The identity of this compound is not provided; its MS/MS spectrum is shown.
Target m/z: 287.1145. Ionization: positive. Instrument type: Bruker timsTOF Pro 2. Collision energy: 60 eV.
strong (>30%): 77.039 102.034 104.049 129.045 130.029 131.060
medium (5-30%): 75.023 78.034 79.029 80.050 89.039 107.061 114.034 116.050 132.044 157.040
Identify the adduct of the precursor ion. [M+H]+. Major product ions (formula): 129.045 C8H5N2+, 104.049 C7H6N+, 102.034 C7H4N+. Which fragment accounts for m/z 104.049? C7H6N+. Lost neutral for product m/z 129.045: C6H10N2O3. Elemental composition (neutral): C14H14N4O3. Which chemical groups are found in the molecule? carboxylic acid, amide, benzene ring. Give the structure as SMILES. C=CCCC(=O)Nc1ccc(-n2cc(C(=O)O)nn2)cc1.
